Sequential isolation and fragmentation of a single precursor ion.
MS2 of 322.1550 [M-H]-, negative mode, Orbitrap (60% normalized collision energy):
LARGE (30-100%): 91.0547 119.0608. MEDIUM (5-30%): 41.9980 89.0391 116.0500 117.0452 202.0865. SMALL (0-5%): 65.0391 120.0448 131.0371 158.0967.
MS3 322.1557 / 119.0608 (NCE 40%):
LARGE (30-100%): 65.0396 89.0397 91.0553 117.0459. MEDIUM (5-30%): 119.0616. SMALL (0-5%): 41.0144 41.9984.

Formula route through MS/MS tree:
C19H20N3O2-, minus C12H13NO2 gives C7H7N2-
Empirical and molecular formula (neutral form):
C19H21N3O2
Structure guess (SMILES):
O=C(NC(C(=O)NN=Cc1ccccc1)C(C)C)c1ccccc1
